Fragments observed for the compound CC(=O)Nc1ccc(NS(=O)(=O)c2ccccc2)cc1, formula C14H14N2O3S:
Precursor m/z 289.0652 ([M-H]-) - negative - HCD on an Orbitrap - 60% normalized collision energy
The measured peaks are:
63.962	17	O2S-
93.034	17
106.029	5
106.053	14	C6H6N2-
121.053	6	C7H7NO-
133.040	19	C7H5N2O-
141.001	100	C6H5O2S-
147.056	4	C8H7N2O-
148.064	31	C8H8N2O-
149.071	61	C8H9N2O-
182.084	17
183.092	3
225.103	3
